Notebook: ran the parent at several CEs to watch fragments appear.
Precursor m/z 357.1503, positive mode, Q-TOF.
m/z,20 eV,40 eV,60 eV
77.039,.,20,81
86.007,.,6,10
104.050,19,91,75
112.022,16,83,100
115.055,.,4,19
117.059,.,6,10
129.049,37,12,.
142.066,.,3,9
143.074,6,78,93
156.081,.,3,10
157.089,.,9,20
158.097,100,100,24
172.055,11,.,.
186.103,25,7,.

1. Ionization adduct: [M+H]+
2. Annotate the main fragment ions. 186.103 C11H12N3+; 172.055 C6H10N3OS+; 129.049 C5H9N2S+; 112.022 C5H6NS+; 86.007 C3H4NS+; 77.039 C6H5+
3. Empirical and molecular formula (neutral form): C17H20N6OS
4. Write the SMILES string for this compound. n1(-c2ccccc2)cc(C(C)(C)NC(=O)NC(C)c2nccs2)nn1
